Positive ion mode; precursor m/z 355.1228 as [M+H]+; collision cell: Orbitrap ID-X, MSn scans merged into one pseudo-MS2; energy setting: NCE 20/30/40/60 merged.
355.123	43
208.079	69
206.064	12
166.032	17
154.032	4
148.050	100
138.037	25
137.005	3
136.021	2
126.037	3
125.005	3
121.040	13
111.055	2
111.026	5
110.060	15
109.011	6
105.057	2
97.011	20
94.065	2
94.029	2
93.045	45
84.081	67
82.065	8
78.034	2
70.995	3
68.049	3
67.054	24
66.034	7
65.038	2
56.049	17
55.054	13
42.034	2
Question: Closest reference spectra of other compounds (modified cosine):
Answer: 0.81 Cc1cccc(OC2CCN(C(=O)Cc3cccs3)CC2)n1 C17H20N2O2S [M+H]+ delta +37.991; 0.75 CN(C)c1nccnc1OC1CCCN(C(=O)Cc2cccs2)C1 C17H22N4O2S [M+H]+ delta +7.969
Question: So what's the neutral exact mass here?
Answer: 354.1150
Question: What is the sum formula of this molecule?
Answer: C18H18N4O2S
Question: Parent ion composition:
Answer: C18H19N4O2S+
Question: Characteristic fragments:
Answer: 84.081 = tetrahydropyridinium (piperidine type)
Question: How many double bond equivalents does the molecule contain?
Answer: 12
Question: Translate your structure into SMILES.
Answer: O=C(Cc1cccs1)N1CCC(n2cnc3ncccc3c2=O)CC1
